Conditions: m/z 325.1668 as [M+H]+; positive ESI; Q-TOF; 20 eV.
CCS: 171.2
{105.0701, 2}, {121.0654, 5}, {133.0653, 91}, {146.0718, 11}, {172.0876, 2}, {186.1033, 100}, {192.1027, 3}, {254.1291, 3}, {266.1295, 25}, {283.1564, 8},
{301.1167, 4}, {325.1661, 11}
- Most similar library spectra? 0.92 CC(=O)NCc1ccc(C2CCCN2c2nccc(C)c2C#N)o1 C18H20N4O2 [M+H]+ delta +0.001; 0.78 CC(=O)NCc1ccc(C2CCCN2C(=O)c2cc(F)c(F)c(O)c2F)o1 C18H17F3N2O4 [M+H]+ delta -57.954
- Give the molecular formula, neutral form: C18H20N4O2
- Predicted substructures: amide, nitrile, pyridine, pyrrolidine, furan
- Exam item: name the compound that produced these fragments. N-({5-[1-(3-cyano-6-methylpyridin-2-yl)pyrrolidin-2-yl]furan-2-yl}methyl)acetamide
- Elucidated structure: CC(=O)NCc1ccc(C2CCCN2c2nc(C)ccc2C#N)o1
